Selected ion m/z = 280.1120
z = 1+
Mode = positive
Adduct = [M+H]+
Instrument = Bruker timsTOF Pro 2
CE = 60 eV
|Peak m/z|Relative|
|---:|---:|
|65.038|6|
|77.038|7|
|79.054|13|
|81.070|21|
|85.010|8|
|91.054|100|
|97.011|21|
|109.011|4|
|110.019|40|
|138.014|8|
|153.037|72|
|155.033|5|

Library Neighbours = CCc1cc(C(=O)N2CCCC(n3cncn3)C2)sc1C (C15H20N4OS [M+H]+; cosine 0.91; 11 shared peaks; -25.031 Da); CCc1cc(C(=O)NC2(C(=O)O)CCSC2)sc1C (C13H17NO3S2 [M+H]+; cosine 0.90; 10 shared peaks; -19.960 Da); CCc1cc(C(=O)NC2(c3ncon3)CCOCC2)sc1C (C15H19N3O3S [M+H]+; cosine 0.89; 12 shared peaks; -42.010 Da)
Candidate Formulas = C7H16F3N3O5 (+1.9 ppm), C13H17N3O2S (+2.1 ppm), C18H14FNO (-4.4 ppm), C15H15F2NO2 (-8.5 ppm), C7H17ClF3N5O (-9.5 ppm); 23 CHNOPSFCl formulas within 10 ppm
Formula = C13H17N3O2S
Precursor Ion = C13H18N3O2S+
Fragments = 153.037 C8H9OS+; 110.019 C6H6S+; 109.011 C6H5S+; 97.011 C5H5S+
Rdbe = 7
Smiles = CCc1cc(C(=O)NCCc2nc(C)no2)sc1C
Name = 4-ethyl-5-methyl-N-[2-(3-methyl-1,2,4-oxadiazol-5-yl)ethyl]thiophene-2-carboxamide
